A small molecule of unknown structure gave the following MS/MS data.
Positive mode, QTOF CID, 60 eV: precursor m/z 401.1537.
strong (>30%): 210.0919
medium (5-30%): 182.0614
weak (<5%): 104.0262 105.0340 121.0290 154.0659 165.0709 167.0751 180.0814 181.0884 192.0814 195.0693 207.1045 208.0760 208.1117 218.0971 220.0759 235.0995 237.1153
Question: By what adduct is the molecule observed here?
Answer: [M+H]+
Question: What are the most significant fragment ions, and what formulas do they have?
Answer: 210.0919 C14H12NO+; 105.0340 C7H5O+; 104.0262 C7H4O+
Question: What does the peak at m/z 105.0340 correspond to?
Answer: C7H5O+
Question: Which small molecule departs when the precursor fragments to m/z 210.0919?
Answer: C7H13NO3S
Question: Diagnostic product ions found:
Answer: 105.0340 = benzoyl
Question: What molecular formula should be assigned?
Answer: C21H24N2O4S
Question: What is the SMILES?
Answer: O=C(c1cccc(S(=O)(=O)N2CCCC(O)C2)c1)N1CCCc2ccccc21
Question: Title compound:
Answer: 1-[3-(1,2,3,4-tetrahydroquinoline-1-carbonyl)benzenesulfonyl]piperidin-3-ol
